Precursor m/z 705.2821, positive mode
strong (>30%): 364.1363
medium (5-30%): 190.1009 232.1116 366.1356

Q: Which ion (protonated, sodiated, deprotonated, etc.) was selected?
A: [2M+Na]+
Q: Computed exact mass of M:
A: 341.1461
Q: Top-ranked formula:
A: C17H24FNO3S
Q: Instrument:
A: Bruker timsTOF Pro 2
Q: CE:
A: 60 eV
Q: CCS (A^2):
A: 256.5
